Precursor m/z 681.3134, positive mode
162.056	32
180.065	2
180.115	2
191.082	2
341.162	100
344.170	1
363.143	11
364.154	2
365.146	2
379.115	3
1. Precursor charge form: [2M+H]+
2. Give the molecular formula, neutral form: C18H20N4O3
3. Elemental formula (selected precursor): C36H41N8O6+
4. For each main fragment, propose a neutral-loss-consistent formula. 341.162 C18H21N4O3+; 162.056 C9H8NO2+
5. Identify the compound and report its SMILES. Cc1nnc(C23CCC2CCN3C(=O)c2ccc(C3CC3)nc2O)o1
6. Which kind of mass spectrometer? Bruker timsTOF Pro 2
7. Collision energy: 40 eV
8. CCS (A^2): 250.9
